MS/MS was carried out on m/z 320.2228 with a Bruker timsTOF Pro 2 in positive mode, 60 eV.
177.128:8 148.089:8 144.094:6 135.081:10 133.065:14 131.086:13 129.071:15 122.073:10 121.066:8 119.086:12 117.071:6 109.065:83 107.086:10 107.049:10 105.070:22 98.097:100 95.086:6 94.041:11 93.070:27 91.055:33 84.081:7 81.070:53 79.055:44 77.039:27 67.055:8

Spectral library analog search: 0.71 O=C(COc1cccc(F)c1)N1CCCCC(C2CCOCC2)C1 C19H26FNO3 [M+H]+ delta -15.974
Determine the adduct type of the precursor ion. [M+H]+
Give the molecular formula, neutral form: C19H29NO3
Looking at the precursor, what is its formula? C19H30NO3+
Peak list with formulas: 109.065 C7H9O+; 105.070 C8H9+; 98.097 C6H12N+; 93.070 C7H9+; 91.055 C7H7+; 81.070 C6H9+; 79.055 C6H7+; 77.039 C6H5+
Neutral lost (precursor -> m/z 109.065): C12H21NO2
Assigned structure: CCc1ccc(C2CC(C)CCN2C(=O)CC2(O)CCCC2)o1
